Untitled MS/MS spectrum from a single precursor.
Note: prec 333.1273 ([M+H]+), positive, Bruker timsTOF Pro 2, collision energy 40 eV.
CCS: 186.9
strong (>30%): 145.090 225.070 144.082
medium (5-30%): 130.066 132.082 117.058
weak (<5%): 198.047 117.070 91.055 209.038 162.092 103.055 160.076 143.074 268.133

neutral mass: 332.1195
precursor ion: C17H21N2O3S+
fragments: 225.070 C10H13N2O2S+, 145.090 C10H11N+, 144.082 C10H10N+, 132.082 C9H10N+, 130.066 C9H8N+, 117.058 C8H7N+
formula: C17H20N2O3S
rdbe: 9
groups: aniline nitrogen; sulfonamide; benzene ring
smiles: Cc1cccc(OCCN2CCc3cc(S(N)(=O)=O)ccc32)c1
